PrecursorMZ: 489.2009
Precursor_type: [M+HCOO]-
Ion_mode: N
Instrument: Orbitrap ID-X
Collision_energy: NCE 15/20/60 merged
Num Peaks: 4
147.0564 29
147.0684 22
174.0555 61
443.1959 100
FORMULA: C23H24N8O2
GROUPS: amide, benzene ring, imidazole, pyrazole
SMILES: O=C(Nc1ccc2[nH]nc(NC(=O)C3CCn4ccnc4C3)c2c1)C1CCn2ccnc2C1
